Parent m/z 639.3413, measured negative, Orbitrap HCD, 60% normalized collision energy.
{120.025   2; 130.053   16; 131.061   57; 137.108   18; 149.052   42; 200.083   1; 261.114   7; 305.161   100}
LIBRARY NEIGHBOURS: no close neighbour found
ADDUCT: [M+HCOO]-
FORMULA: C31H43FN8O3
FRAGMENTS: 137.108 C8H13N2-, 131.061 C8H7N2-
NAME: AP-III-a4
SMILES: NCCOCCOCCNC(=O)Cc1ccc(Nc2nc(NCc3ccc(F)cc3)nc(NCC3CCCCC3)n2)cc1
